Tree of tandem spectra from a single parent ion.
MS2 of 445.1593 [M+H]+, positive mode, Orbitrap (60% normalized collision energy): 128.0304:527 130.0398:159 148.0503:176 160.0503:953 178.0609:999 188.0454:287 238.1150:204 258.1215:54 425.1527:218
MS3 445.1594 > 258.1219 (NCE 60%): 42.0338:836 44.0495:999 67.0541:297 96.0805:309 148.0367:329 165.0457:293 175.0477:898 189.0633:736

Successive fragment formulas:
C21H20F3N6O2+ -(C9H5N3O2)-> C12H15F3N3+
Question: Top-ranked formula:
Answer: C21H19F3N6O2
Question: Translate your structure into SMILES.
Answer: O=C(Cn1cnc2ncccc2c1=O)N1CC2CN(c3ccc(C(F)(F)F)cn3)CC2C1
